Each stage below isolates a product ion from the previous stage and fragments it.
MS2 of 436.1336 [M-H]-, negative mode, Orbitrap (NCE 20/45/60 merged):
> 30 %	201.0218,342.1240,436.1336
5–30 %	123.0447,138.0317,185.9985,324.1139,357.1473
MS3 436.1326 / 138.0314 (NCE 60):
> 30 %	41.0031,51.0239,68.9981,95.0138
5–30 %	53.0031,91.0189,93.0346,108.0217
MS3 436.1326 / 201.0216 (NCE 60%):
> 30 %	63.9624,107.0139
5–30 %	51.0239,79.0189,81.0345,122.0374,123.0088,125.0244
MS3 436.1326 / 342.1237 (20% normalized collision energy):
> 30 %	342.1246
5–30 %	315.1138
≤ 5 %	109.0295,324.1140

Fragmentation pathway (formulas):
C23H22N3O4S-, minus C15H13N3 gives C8H9O4S-
Formula	C23H23N3O4S
Smiles	COc1ccc(S(=O)(=O)Nc2cc(-c3cn4ccc(C)cc4n3)ccc2C)cc1OC
Name	3,4-DIMETHOXY-N-(2-METHYL-5-{7-METHYLIMIDAZO[1,2-A]PYRIDIN-2-YL}PHENYL)BENZENE-1-SULFONAMIDE
